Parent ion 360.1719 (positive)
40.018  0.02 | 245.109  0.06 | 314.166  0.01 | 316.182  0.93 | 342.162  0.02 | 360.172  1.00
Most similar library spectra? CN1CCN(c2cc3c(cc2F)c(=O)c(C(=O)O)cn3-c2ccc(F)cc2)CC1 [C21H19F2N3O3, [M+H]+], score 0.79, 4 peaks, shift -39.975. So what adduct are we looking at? [M+H]+. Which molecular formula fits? C19H22FN3O3. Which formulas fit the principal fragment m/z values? 316.182 C18H23FN3O+, 245.109 C14H14FN2O+. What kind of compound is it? Quinoline carboxylic acids. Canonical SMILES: CCN1CCN(c2cc3c(cc2F)c(=O)c(C(=O)O)cn3C2CC2)CC1. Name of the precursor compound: Enrofloxacin. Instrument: Orbitrap ID-X. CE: NCE 20.
